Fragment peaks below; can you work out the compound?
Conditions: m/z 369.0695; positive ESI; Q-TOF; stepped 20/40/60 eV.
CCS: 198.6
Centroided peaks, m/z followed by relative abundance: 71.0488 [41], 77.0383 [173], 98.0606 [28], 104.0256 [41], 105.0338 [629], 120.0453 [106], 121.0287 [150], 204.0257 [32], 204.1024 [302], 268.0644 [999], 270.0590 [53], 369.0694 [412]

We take [M+H]+, so the intact neutral weighs 369.0695 - 1.0073 = 368.0622 Da.
Accurate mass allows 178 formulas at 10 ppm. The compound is C14H16N4O4S2 (+2.5 ppm, 9 rings plus double bonds).
Reading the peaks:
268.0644 C12H14NO4S+, loss of C2H3N3S
120.0453 C7H6NO+, loss of C7H11N3O3S2
105.0338 C7H5O+, loss of C7H12N4O3S2; benzoyl
77.0383 C6H5+, loss of C8H12N4O4S2; phenyl
71.0488 C4H7O+, loss of C10H10N4O3S2
Explained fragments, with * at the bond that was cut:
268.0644 *C(=O)c1ccc(S(=O)(=O)NCC2CCCO2)cc1
120.0453 *NC(=O)c1ccc(*)cc1
105.0338 *C(=O)c1ccc(*)cc1
77.0383 *c1ccc(*)cc1
Answer: C14H16N4O4S2, O=C(Nc1nncs1)c1ccc(S(=O)(=O)NCC2CCCO2)cc1
Stereo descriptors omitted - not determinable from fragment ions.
